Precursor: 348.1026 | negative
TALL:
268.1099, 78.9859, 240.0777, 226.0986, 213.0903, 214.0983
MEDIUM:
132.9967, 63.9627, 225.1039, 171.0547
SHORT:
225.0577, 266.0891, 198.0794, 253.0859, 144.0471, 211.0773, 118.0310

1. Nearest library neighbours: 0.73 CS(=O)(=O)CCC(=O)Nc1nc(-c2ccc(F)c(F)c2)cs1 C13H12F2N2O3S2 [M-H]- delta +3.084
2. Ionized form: [M-H]-
3. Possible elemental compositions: C16H19N3O4S (+0.7 ppm), C12H26F2NO2PS2 (-3.4 ppm), C11H25FNO6PS (-7.3 ppm); 83 CHNOPSFCl formulas within 10 ppm
4. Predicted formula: C16H19N3O4S
5. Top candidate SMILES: CCc1cc(=O)[nH]c(-c2cccc(NC(=O)CCS(C)(=O)=O)c2)n1
6. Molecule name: N-[3-(4-ethyl-6-oxo-1,6-dihydropyrimidin-2-yl)phenyl]-3-methanesulfonylpropanamide
7. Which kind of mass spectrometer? Bruker timsTOF Pro 2
8. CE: 40 eV
9. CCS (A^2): 180.6
